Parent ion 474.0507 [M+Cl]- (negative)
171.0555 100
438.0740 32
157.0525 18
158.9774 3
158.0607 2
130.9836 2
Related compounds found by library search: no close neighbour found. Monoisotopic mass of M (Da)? 439.0814. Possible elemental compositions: C19H16F3N3O4S (-0.1 ppm), C16H21Cl2F2N5OS (+0.2 ppm), C18H18ClF4NO5 (+0.8 ppm); 150 CHNOPSFCl formulas within 5 ppm. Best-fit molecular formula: C19H16F3N3O4S. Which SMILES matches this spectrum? O=c1ccc(-c2ccccc2)nn1CCNS(=O)(=O)c1ccc(OC(F)(F)F)cc1. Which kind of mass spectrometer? Orbitrap ID-X. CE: merged NCE 15/20/60.
